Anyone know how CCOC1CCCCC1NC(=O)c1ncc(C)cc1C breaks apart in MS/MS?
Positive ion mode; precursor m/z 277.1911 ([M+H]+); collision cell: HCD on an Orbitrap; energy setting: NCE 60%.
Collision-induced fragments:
SMALL PEAKS (below 5%): 95.0496 [C6H7O+]	152.0716 [C8H10NO2+] | MID-SIZE PEAKS (5-30%): 79.0544 [C6H7+]	81.0701 [C6H9+]	106.0655 [C7H8N+]	133.0767 [C8H9N2+] | BIG PEAKS (above 30% of base peak): 124.0761 [C7H10NO+]
